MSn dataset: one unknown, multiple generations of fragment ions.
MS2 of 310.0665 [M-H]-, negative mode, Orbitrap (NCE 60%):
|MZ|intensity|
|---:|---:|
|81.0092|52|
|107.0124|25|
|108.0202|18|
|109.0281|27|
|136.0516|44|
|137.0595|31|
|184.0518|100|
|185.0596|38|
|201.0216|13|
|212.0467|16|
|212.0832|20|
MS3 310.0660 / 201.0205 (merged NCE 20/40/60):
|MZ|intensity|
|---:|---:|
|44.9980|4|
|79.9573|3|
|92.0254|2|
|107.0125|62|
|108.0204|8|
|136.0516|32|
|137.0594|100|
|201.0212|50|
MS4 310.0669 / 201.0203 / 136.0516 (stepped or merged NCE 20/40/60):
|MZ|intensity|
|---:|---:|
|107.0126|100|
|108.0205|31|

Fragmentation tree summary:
C13H13FN3O3S-, minus C7H6F gives C6H7N3O3S-, minus HO2S gives C6H6N3O-
1. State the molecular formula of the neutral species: C13H14FN3O3S
2. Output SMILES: CCOc1ncc(NS(=O)(=O)Cc2ccccc2F)cn1
